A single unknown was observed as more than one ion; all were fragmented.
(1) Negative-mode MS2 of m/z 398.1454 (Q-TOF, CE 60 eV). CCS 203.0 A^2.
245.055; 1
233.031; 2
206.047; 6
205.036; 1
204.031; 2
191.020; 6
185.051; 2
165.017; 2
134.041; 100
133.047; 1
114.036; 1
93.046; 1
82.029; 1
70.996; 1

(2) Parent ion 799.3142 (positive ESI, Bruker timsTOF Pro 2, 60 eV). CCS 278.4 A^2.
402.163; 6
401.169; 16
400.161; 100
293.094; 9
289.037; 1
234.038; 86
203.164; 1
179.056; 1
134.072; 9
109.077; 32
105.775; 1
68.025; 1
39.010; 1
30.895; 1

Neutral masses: 399.1527 from 398.1454 as [M-H]-, 399.1535 from 799.3142 as [2M+H]+.
Elemental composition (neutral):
C20H22FN5OS
Main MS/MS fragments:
from the [2M+H]+ precursor, 400.161 C20H23FN5OS+
Deduced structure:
Cc1nc(Cc2ccc(F)cc2)sc1C(=O)N1CC(N)C(c2ccnn2C)C1
